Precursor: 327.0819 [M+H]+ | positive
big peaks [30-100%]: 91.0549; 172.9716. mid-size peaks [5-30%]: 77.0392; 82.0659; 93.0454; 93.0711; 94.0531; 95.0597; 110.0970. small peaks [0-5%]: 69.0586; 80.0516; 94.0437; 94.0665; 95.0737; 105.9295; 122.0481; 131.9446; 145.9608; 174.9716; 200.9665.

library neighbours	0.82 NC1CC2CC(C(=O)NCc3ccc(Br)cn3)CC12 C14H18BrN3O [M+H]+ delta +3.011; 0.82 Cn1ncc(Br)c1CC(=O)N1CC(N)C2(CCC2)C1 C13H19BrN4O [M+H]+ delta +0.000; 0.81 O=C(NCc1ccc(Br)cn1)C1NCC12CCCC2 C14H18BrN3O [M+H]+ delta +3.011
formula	C13H19BrN4O
smiles	Cn1ncc(Br)c1CC(=O)NC1CC(N)C12CCC2
name	N-{3-aminospiro[3.3]heptan-1-yl}-2-(4-bromo-1-methyl-1H-pyrazol-5-yl)acetamide
instrument	Bruker timsTOF Pro 2
collision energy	60 eV
ccs	168.1
